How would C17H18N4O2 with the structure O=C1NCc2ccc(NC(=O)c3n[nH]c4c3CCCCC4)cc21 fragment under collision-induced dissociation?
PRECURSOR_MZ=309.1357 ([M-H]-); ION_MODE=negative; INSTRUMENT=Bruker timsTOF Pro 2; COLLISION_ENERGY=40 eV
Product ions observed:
idx,m/z,intensidad
1,173.0366,100
2,135.0931,95
3,147.0569,37
4,266.1300,8
5,309.1357,7
6,143.0244,5
7,133.0770,5
8,118.0296,4
CCS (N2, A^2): 181.3
